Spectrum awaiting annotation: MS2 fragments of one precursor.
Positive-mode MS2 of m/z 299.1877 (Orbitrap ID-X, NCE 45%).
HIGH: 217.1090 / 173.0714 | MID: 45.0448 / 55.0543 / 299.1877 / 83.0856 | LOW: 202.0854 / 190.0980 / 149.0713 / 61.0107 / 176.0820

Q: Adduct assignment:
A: [M+H]+
Q: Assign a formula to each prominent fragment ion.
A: 217.1090 C11H13N4O+; 83.0856 C6H11+; 55.0543 C4H7+
Q: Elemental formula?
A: C17H22N4O
Q: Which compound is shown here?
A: VUT-MK142
Q: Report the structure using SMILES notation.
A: COc1ccc(Nc2cc(NC3CCCCC3)ncn2)cc1
